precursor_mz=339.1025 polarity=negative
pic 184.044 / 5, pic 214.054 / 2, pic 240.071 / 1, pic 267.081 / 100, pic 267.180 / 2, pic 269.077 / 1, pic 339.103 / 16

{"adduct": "[M-H]-", "formula": "C15H20N2O5S", "precursor_ion": "C15H19N2O5S-", "smiles": "C(CN(C(=O)c1ccc(S(=O)(=O)N(C)C)cc1)C1CC1)C(=O)O", "instrument": "Bruker timsTOF Pro 2", "collision_energy": "20 eV", "ccs": "175.3"}
